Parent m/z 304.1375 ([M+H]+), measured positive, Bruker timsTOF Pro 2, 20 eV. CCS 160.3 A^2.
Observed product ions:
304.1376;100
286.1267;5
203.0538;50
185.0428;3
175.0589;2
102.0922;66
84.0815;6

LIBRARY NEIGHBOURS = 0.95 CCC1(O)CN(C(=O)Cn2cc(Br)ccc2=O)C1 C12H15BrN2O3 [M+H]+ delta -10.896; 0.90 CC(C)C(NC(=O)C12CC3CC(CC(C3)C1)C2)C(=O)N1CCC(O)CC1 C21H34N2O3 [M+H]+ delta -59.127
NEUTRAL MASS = 303.1293
CANDIDATE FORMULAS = C10H21N7S2 (+0.8 ppm), C8H23FN5O2PS (+2.7 ppm), C17H21NO2S (+3.0 ppm), C14H20ClF2N3 (-3.8 ppm), C10H24ClFN3O2P (+7.8 ppm); 32 CHNOPSFCl formulas within 10 ppm
FORMULA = C17H21NO2S
NEUTRAL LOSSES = H2O (water) to 286.1267
SMILES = O=C(CCCc1csc2ccccc12)N1CCCC1CO
